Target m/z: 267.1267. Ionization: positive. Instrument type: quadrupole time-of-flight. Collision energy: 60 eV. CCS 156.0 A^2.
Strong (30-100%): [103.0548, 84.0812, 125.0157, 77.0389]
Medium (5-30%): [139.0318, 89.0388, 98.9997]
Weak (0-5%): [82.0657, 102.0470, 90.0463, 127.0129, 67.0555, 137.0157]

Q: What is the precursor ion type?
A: [M+H]+
Q: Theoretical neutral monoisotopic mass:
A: 266.1186
Q: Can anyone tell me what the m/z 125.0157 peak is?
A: C7H6Cl+
Q: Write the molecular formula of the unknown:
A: C14H19ClN2O
Q: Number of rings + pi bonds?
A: 6
Q: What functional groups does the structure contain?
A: amide, primary amine, benzene ring, piperidine, aryl chloride
Q: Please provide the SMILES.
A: NC1CCCN(C(=O)CCc2ccccc2Cl)C1
